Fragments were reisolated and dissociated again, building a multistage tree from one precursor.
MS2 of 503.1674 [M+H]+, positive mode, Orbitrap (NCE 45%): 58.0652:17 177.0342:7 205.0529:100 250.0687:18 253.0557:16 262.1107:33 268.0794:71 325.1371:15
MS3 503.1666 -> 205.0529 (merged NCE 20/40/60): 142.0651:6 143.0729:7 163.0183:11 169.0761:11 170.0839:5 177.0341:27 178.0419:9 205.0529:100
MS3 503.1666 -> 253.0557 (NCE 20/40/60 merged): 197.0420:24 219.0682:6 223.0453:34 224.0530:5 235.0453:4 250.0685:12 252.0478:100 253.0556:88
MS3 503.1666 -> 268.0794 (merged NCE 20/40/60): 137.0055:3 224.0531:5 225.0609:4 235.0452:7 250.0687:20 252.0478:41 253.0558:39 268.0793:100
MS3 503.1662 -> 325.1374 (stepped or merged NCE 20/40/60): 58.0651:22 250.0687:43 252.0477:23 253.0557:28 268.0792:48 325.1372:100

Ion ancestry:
C28H28ClN4OS+ -(C17H18N2OS)-> C11H10ClN2+
C28H28ClN4OS+ -(C12H14ClN3)-> C16H14NOS+
C28H28ClN4OS+ -(C9H7ClN2)-> C19H21N2OS+
Q: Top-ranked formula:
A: C28H27ClN4OS
Q: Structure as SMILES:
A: Cc1ccc(NCCN(C)CCNc2ccnc3cc(Cl)ccc23)c2c(=O)c3ccccc3sc12
